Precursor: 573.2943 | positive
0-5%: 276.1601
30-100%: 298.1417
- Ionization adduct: [2M+Na]+
- Molecular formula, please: C16H21NO3
- Identify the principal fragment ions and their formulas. 298.1417 C16H21NNaO3+
- MS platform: Bruker timsTOF Pro 2
- Collision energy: 20 eV
- CCS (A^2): 240.4
